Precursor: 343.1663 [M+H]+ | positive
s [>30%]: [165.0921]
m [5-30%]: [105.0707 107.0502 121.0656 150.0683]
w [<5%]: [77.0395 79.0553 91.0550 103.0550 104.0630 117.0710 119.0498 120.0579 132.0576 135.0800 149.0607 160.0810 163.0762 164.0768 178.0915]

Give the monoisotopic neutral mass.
342.1580
Which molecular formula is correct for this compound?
C19H22N2O4
MS2 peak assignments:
165.0921 C10H13O2+; 121.0656 C8H9O+; 107.0502 C7H7O+
Which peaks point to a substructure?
121.0656 = methoxybenzyl, 107.0502 = hydroxybenzyl, 91.0550 = benzyl/tropylium
Which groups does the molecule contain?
carboxylic acid, methoxy, tertiary amine, benzene ring, pyridine
Deduced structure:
c1ncccc1C(C(=O)O)N1CCc2cc(OC)c(OC)cc2CC1
Instrument:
Bruker timsTOF Pro 2
CE:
60 eV
Collision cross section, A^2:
182.2
